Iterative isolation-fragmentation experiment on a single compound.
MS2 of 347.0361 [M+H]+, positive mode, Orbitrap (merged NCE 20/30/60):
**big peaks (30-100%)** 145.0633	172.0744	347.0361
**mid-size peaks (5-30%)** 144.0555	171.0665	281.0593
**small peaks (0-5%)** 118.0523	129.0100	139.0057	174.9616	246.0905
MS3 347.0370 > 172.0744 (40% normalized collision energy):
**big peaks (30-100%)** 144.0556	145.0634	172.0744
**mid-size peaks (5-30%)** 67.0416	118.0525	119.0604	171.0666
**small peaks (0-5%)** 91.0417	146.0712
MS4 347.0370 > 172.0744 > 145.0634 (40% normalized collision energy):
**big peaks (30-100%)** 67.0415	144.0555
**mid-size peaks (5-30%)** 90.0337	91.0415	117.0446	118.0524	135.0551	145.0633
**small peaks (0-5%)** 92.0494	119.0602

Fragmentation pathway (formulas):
C15H12ClN4O2S+ -(C6H4ClO2S)-> C9H8N4+ -(CHN)-> C8H7N3+
FORMULA: C15H11ClN4O2S
SMILES: O=S(=O)(Nc1ccc(-c2cncnc2)cn1)c1cccc(Cl)c1
